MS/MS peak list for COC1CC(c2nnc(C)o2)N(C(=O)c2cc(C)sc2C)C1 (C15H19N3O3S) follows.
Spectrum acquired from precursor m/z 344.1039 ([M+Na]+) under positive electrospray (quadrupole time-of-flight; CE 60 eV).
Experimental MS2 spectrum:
high [30-100%]: 139.022 [C7H7OS+], 111.028 [C6H7S+], 111.024 | mid [5-30%]: 149.112, 123.000
CCS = 183.7
